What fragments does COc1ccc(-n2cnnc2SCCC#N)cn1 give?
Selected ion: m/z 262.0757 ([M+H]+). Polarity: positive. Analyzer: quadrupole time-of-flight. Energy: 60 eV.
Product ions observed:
peaks = [(80.0381,48),(91.0302,28),(93.0460,22),(107.0487,100),(108.0460,17,"C6H6NO+"),(109.0406,21),(118.0408,24),(121.0408,17),(123.0020,17),(124.0097,64),(124.9937,25),(126.0015,17),(135.0019,20),(135.0435,31),(150.0669,15),(152.0049,38)]
